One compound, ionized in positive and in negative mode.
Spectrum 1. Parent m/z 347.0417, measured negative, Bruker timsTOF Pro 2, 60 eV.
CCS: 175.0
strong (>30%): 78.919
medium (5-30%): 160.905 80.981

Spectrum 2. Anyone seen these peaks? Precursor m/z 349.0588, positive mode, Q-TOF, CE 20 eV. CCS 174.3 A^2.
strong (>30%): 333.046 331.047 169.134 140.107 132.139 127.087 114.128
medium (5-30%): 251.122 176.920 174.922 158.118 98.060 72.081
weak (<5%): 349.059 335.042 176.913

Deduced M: 348.0490 from 347.0417 as [M-H]-; 348.0515 from 349.0588 as [M+H]+.
FORMULA: C13H21BrN2O2S
FRAGMENTS: from the [M-H]- precursor, 160.905 C4H2BrS-; 80.981 C4HS-; 78.919 Br-
NAME: 1-[(5-bromothiophen-2-yl)methyl]-3-(2-hydroxy-2-methylpropyl)-3-(propan-2-yl)urea
SMILES: C(C)(C)N(CC(C)(C)O)C(=O)NCc1ccc(Br)s1
